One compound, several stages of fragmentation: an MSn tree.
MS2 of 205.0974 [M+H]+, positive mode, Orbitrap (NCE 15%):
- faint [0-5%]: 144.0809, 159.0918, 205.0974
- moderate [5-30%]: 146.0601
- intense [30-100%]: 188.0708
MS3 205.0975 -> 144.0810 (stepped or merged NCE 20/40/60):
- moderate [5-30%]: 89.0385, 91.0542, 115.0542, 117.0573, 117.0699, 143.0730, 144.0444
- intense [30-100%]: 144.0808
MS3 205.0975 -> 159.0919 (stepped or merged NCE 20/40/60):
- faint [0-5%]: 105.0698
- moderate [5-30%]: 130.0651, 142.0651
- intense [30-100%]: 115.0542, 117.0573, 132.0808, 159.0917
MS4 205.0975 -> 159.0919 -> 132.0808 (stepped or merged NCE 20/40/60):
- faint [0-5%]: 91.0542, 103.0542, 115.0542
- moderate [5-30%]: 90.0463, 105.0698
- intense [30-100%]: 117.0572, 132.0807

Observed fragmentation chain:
C11H13N2O2+ -(CH3NO2)-> C10H10N+
C11H13N2O2+ -(CH2O2)-> C10H11N2+ -(CHN)-> C9H10N+
- Top-ranked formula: C11H12N2O2
- SMILES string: NC(Cc1c[nH]c2ccccc12)C(=O)O
- Name: tryptophan
